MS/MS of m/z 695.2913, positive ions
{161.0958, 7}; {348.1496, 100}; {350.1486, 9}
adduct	[2M+H]+
neutral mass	347.1416
formula	C16H21N5O2S
smiles	Cc1nc2cc(NS(=O)(=O)c3cn(CC(C)C)cn3)ccc2n1C
name	N-(1,2-dimethyl-1H-1,3-benzodiazol-5-yl)-1-(2-methylpropyl)-1H-imidazole-4-sulfonamide
instrument	Bruker timsTOF Pro 2
collision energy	40 eV
ccs	253.5
